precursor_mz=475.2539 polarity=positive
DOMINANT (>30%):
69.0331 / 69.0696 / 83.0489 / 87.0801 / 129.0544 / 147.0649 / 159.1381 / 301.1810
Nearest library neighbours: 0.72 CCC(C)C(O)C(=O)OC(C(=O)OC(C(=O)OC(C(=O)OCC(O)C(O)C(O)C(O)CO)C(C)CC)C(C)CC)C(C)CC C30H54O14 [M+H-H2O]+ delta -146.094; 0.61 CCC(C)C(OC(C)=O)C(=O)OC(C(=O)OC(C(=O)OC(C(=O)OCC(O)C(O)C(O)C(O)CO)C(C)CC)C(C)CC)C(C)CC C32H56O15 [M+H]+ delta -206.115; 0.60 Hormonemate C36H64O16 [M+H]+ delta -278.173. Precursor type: [M+H-2H2O]+. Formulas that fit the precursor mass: C23H42O12 (+0.2 ppm), C22H43ClF4N2O2S (+1.5 ppm), C16H38F4N10S2 (+3.7 ppm), C31H34F4N2 (+3.8 ppm); 108 CHNOPSFCl formulas within 5 ppm. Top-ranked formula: C23H42O12. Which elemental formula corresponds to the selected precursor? C23H39O10+. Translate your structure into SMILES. CCC(C)C(O)C(=O)OC(C(=O)OC(C(=O)OCC(O)C(O)C(O)C(O)CO)C(C)CC)C(C)C. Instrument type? Orbitrap ID-X. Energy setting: NCE 30%.
